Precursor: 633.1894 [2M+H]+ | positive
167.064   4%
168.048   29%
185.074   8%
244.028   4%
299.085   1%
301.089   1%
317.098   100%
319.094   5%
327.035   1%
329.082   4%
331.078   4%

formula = C13H20N2O3S2
fragments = 317.098 C13H21N2O3S2+, 185.074 C8H13N2OS+, 168.048 C8H10NOS+, 167.064 C8H11N2S+
smiles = CC(C)Cc1nc(C(=O)NC2(C)CCS(=O)(=O)C2)cs1
instrument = Bruker timsTOF Pro 2
collision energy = stepped 20/40/60 eV
ccs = 233.3
